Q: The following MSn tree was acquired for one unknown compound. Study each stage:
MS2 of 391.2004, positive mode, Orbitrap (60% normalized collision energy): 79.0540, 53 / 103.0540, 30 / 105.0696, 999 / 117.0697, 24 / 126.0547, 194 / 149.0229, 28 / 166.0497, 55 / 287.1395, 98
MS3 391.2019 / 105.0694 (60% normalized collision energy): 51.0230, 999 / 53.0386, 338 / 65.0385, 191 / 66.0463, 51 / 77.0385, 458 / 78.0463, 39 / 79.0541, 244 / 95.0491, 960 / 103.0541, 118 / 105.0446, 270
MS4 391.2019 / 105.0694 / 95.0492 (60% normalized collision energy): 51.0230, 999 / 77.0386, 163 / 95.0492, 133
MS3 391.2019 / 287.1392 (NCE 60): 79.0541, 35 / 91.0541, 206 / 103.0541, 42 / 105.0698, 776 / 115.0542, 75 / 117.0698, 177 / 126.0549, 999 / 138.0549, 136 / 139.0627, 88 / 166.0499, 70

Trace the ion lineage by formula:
C24H27N2O3+, minus C16H18N2O3 gives C8H9+
C24H27N2O3+, minus C8H8 gives C16H19N2O3+
Which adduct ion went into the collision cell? [M+H]+. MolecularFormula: C24H26N2O3. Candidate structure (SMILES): Cc1ccc(COc2cn(CC(=O)NCCc3ccccc3)c(C)cc2=O)cc1.
